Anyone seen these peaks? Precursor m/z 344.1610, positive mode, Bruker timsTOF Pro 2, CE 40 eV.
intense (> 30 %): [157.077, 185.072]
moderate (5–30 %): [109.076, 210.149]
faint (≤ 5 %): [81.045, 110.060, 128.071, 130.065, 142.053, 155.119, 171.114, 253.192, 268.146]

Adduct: [M+H]+
Formula: C18H21N3O4
Smiles: COCC1(C(=O)O)CCN(C(=O)c2ccc3nc(C)c(C)nc3c2)C1
Name: 1-(2,3-dimethylquinoxaline-6-carbonyl)-3-(methoxymethyl)pyrrolidine-3-carboxylic acid
